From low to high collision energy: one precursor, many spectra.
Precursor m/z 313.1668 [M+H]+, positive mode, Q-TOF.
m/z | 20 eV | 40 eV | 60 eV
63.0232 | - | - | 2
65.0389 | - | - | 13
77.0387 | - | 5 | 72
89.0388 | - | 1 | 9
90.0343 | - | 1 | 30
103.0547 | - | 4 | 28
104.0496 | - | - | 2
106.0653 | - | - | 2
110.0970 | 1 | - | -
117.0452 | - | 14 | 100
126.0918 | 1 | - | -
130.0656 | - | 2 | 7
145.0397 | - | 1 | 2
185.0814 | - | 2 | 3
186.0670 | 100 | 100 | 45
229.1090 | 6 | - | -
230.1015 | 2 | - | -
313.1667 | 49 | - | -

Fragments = 186.0670 C10H8N3O+; 90.0343 C6H4N+; 77.0387 C6H5+; 65.0389 C5H5+
Formula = C17H20N4O2
Smiles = Cc1nn(-c2ccccc2)nc1C(=O)N1CCOC2CCCC21
